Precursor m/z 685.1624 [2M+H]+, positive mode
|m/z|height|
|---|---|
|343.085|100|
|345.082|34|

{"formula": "C18H15ClN2O3", "fragments": "343.085 C18H16ClN2O3+", "instrument": "Bruker timsTOF Pro 2", "collision_energy": "20 eV", "ccs": "248.7"}
